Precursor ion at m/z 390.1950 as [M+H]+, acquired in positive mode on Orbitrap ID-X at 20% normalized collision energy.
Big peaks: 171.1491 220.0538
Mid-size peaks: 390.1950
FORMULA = C19H27N5O2S
FRAGMENTS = 220.0538 C10H10N3OS+; 171.1491 C9H19N2O+
SMILES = Cc1nc(-c2ccn(C)n2)sc1CC(=O)N1CCC(N2CCOCC2)CC1
